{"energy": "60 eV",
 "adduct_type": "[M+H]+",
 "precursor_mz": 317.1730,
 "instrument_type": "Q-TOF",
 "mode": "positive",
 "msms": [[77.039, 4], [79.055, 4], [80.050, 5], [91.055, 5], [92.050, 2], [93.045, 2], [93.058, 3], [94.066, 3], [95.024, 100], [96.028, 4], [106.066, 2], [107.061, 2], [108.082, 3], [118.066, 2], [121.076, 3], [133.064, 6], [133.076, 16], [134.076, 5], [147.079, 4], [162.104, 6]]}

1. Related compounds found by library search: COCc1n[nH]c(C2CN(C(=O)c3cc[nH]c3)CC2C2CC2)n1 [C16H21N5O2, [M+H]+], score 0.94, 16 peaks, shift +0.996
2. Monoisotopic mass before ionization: 316.1648
3. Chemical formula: C15H20N6O2
4. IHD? 9
5. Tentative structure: COCc1n[nH]c(C2CN(C(=O)c3cn[nH]c3)CC2C2CC2)n1
